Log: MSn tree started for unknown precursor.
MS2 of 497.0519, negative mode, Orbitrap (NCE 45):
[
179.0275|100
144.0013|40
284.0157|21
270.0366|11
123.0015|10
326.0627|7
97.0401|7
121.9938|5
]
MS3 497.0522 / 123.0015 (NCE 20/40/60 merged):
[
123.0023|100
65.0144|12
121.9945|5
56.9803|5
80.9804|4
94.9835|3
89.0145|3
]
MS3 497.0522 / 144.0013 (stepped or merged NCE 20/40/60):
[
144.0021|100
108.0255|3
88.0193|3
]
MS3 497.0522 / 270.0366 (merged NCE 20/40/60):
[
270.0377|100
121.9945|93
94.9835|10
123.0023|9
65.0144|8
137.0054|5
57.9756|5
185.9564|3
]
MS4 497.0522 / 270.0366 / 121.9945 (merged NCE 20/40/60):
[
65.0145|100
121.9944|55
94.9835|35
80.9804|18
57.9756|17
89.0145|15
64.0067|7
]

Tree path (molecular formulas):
C20H19ClFN4O4S2-, minus C14H15N3O4S2 gives C6H4ClFN-
{"adduct": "[M-H]-", "formula": "C20H20ClFN4O4S2", "smiles": "c1cc(F)c(Cl)cc1NC(=O)C1CCCN(S(=O)(=O)c2cc(-c3noc(CC)n3)cs2)C1"}
